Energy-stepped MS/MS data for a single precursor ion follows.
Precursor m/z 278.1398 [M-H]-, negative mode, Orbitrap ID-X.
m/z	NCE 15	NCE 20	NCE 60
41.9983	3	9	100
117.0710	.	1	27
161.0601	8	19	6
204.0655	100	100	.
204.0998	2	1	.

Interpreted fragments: 161.0601 C10H9O2-; 117.0710 C9H9-; 41.9983 CNO-
State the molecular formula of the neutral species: C15H21NO4
Structure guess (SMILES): c1(C)ccc(CC(NC(=O)OC(C)(C)C)C(=O)O)cc1
